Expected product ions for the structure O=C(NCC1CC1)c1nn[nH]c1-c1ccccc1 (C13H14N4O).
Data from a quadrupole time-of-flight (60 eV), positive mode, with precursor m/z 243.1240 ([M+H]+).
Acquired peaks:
	(69.0088, 3)
	(77.0389, 34)
	(79.0550, 6)
	(89.0393, 100)
	(91.0552, 32)
	(101.0400, 5)
	(102.0340, 4)
	(102.0455, 4)
	(103.0551, 2)
	(104.0500, 74)
	(106.0661, 5)
	(114.0463, 3)
	(115.0421, 5)
	(115.0550, 8)
	(116.0500, 17)
	(117.0581, 14)
	(117.0676, 2)
	(128.0631, 5)
	(131.0613, 4)
	(172.0509, 4)
